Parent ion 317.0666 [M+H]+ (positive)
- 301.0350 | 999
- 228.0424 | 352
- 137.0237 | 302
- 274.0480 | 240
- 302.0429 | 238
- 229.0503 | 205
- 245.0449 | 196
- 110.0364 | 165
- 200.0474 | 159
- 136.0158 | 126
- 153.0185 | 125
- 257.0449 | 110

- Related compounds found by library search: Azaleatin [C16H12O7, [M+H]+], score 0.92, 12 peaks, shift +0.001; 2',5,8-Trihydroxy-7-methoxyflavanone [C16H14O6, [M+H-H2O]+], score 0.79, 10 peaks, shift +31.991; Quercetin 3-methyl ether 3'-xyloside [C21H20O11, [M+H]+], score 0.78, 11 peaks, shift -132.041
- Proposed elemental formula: C16H12O7
- Natural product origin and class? Shikimates and Phenylpropanoids / Flavonoids
- Connectivity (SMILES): c1cc(O)c(O)cc1-c1oc2cc(O)cc(O)c2c(=O)c1OC
- What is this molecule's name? 3-O-Methylquercetin
- What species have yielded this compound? Cistus laurifolius, Vitex polygama, Vellozia streptophylla, among others
- Instrument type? Orbitrap ID-X
- Collision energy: NCE 60%
